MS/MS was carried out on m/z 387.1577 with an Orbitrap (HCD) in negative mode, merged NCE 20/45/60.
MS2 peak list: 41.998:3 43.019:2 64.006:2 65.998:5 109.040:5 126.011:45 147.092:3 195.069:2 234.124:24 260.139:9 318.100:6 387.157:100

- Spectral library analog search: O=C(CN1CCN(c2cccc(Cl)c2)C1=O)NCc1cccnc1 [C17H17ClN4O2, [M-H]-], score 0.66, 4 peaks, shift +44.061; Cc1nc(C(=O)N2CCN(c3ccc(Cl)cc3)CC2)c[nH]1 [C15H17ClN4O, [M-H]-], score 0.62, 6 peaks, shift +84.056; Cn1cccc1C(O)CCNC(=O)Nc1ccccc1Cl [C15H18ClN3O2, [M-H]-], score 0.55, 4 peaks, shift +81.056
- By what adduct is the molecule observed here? [M-H]-
- Formulas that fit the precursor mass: C13H30ClN4O5P (+1.9 ppm), C11H26F2N8OS2 (+2.8 ppm), C20H25ClN4O2 (-4.2 ppm); 56 CHNOPSFCl formulas within 5 ppm
- Which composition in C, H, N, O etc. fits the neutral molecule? C20H25ClN4O2
- Identify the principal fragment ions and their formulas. 260.139 C14H18N3O2-; 234.124 C12H16N3O2-; 126.011 C6H5ClN-
- Are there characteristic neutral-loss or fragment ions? 41.998 = cyanate
- Assigned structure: O=c1cc(N2CCN(c3cccc(Cl)c3)CC2)[nH]c(=O)n1C1CCCCC1
